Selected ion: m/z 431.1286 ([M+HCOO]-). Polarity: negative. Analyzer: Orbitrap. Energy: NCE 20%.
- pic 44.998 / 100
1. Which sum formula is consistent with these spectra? C20H22N2O4S
